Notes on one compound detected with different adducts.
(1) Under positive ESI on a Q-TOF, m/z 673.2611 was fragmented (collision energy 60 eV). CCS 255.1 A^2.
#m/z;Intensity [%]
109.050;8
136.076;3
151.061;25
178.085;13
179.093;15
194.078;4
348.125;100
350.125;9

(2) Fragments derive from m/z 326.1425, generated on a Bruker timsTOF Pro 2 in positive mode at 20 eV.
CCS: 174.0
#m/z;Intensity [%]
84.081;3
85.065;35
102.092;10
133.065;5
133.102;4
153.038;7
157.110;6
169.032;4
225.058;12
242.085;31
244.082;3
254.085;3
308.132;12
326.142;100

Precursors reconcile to 325.1359 from 673.2611 as [2M+Na]+, 325.1352 from 326.1425 as [M+H]+.
FORMULA: C16H23NO4S
FRAGMENTS: from the [M+H]+ precursor, 308.132 C16H22NO3S+, 242.085 C11H16NO3S+, 225.058 C11H13O3S+, 102.092 C5H12NO+, 85.065 C5H9O+
SMILES: Cc1ccc(S(=O)(=O)C(C)C(=O)NCC2CCCO2)c(C)c1
